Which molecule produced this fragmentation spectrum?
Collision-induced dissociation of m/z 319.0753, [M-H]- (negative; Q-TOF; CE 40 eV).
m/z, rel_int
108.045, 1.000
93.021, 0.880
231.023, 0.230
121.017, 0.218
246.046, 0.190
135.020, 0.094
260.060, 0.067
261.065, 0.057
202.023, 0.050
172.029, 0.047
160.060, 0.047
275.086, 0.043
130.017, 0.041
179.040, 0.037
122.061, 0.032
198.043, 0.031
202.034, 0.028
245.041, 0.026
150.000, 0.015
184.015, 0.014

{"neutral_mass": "320.0831", "precursor_ion": "C15H15N2O4S-", "fragments": "231.023 C11H7N2O2S-; 121.017 C6H3NO2-; 108.045 C6H6NO-", "formula": "C15H16N2O4S", "smiles": "CCC(NC(=O)c1cc(OC)cc(C(=O)O)n1)c1cccs1"}
